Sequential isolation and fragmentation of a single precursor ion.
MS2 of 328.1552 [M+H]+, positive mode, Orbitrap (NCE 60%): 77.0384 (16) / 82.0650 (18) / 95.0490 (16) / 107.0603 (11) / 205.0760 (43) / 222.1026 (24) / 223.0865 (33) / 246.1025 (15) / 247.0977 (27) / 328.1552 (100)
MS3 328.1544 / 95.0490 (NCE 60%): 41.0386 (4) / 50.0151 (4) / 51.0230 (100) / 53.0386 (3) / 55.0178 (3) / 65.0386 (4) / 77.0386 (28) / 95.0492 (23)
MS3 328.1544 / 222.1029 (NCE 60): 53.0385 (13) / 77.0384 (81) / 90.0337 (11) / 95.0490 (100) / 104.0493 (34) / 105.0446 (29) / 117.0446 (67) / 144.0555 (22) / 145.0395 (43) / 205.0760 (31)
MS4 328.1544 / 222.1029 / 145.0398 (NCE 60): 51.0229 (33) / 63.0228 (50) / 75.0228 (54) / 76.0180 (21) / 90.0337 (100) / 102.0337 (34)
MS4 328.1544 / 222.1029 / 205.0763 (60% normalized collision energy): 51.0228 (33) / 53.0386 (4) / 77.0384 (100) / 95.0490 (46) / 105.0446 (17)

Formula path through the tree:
C20H18N5+, minus C6H6N2 gives C14H12N3+, minus H3N gives C14H9N2+
FORMULA	C20H17N5
NAME	N-(4,6-dimethylpyrimidin-2-yl)-4-phenylquinazolin-2-amine
SMILES	Cc1cc(C)nc(Nc2nc(-c3ccccc3)c3ccccc3n2)n1
